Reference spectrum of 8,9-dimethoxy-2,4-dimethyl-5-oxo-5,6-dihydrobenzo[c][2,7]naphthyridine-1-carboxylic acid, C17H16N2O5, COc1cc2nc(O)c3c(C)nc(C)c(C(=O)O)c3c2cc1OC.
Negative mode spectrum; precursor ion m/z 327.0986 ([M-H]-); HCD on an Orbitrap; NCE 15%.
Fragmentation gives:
        mass/charge  Relative intensity
---------------------------------------
           223.0860                 100
           225.1017                   9
           251.0808                   5
           253.0965                  46
           283.1069                  62
           327.0964                   7
